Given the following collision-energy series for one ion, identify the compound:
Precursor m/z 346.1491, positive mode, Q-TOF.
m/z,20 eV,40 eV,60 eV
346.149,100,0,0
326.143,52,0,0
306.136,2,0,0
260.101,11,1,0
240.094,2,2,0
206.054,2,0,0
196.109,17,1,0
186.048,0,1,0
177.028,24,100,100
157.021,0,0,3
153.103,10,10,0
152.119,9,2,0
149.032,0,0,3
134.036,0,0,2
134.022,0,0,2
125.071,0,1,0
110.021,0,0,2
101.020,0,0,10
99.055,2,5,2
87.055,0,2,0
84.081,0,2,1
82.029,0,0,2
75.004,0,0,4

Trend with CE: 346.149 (C14H19F3N5O2+) dominant early, 177.028 (C6H4F3N2O+) dominant late.
Adduct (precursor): [M+H]+
Neutral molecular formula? C14H18F3N5O2
Which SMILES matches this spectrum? C1CN(C2CCCN(C(=O)c3cn(C)nc3C(F)(F)F)C2)C(=O)N1
